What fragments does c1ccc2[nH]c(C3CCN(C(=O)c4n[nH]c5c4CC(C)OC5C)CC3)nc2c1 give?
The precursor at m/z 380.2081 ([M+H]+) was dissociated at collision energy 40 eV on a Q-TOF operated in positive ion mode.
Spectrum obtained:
| m/z | rel. int. |
|---|---|
| 135.0562 | 25 |
| 179.0826 | 86 |
| 185.1083 | 8 |
| 200.1190 | 7 |
| 202.1346 | 100 |
| 228.1140 | 2 |
| 380.2093 | 8 |
